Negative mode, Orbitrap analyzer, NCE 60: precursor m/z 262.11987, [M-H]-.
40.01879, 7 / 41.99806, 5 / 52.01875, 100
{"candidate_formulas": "C13H17N3O3 (+0.6 ppm), C11H19F2N3S (+1.4 ppm), C8H18ClN7O (+3.8 ppm), C7H18N7O2P (+4.5 ppm); 5 CHNOPSFCl formulas within 5 ppm", "formula": "C13H17N3O3", "diagnostic_ions": "41.99806 = cyanate", "groups": "carboxylic acid, amide, piperidine", "smiles": "Cc1ccc(C(=O)N2CCCC(C)(C(=O)O)C2)nn1"}
